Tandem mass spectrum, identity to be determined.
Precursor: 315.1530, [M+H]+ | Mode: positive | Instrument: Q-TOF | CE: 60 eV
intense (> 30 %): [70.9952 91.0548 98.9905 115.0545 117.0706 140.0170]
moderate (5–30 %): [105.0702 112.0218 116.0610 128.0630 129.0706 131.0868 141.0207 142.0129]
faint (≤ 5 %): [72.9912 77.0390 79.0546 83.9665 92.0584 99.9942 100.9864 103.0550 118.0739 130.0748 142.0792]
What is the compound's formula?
C18H22N2OS
What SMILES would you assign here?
Cc1nc(C(=O)N2C(C)CC(c3ccccc3)C2C)c(C)s1
